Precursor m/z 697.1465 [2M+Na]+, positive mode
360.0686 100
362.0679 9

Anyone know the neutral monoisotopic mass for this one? 337.0784
Identify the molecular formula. C16H16FNO4S
Which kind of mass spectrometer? Bruker timsTOF Pro 2
Collision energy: 40 eV
Collision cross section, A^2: 267.9
